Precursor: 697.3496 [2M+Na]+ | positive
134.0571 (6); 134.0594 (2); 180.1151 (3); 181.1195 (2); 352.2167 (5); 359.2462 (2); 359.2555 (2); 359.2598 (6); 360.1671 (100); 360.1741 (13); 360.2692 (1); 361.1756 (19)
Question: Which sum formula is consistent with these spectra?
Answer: C20H23N3O2
Question: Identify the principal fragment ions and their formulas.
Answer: 134.0571 C6H9NNaO+
Question: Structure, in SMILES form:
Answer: O=C(CCc1ccccn1)NC(Cc1ccccc1)C(=O)NC1CC1
Question: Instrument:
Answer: Bruker timsTOF Pro 2
Question: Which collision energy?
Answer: 40 eV
Question: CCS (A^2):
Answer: 262.3
